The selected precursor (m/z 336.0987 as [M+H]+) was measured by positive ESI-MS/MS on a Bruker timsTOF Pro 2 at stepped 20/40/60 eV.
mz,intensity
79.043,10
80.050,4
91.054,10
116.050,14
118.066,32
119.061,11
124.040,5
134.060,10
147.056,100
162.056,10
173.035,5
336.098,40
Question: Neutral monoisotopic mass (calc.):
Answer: 335.0906
Question: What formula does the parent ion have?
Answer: C18H14N3O4+
Question: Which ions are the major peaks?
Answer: 162.056 C9H8NO2+, 147.056 C8H7N2O+, 134.060 C8H8NO+, 119.061 C7H7N2+, 118.066 C8H8N+, 116.050 C8H6N+, 91.054 C7H7+, 79.043 C5H5N+
Question: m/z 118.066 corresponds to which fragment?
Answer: C8H8N+
Question: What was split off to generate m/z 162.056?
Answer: C9H6N2O2
Question: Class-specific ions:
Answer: 91.054 = benzyl/tropylium
Question: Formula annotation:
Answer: C18H13N3O4
Question: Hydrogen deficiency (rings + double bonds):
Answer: 14
Question: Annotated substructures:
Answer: carboxylic acid, amide, benzene ring, pyridine
Question: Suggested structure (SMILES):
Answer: O=C(O)C1CN(C(=O)c2cc(-c3ccncc3)on2)c2ccccc21
